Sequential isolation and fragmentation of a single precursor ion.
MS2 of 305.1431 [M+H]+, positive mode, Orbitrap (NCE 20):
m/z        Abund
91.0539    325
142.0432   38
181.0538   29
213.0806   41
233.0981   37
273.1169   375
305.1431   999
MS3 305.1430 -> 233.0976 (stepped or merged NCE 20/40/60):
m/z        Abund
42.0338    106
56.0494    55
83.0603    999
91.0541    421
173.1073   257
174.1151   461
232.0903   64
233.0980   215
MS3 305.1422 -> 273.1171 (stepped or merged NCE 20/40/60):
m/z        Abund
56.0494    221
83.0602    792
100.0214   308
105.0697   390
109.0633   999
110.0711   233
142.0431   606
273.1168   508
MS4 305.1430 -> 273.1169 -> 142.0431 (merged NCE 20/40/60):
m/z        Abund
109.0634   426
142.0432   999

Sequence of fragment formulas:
C15H21N4OS+ -(CH4O)-> C14H17N4S+ -(C9H9N)-> C5H8N3S+
Question: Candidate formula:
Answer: C15H20N4OS
Question: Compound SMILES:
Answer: COCc1nsc(N2CCN(Cc3ccccc3)CC2)n1
